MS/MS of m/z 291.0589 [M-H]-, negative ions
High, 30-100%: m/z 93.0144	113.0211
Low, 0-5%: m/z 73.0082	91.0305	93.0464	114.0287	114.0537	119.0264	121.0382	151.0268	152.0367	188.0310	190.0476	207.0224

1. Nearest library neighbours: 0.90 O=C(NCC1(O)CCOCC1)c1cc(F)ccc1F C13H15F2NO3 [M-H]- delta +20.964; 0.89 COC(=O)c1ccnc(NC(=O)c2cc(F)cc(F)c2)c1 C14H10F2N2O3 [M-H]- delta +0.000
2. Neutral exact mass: 292.0659
3. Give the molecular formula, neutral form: C14H10F2N2O3
4. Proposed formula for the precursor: C14H9F2N2O3-
5. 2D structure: COC(=O)c1ccnc(NC(=O)c2ccc(F)c(F)c2)c1
6. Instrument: Bruker timsTOF Pro 2
7. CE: 40 eV
8. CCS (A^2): 165.2
